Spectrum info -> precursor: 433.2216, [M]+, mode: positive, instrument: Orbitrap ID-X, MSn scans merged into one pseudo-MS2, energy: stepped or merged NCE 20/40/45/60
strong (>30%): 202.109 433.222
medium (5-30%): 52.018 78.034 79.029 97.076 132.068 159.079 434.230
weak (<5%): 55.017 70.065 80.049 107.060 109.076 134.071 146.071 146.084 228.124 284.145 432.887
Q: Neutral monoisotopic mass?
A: 433.2226
Q: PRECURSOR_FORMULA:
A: C23H27N7O2+
Q: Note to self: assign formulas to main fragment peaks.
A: 202.109 C10H12N5+, 79.029 C4H3N2+, 52.018 C3H2N+
Q: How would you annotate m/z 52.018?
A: C3H2N+
Q: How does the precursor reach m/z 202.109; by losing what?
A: C13H15N2O2
Q: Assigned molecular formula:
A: C23H27N7O2
Q: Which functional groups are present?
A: amide; phenol; aniline nitrogen; benzene ring; piperazine; pyrazole; pyrimidine
Q: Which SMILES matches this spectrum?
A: Cc1cc(C)n(-c2cc(N3CC(C(=O)N4CCN(c5ccc(O)cc5)CC4)C3)ncn2)n1
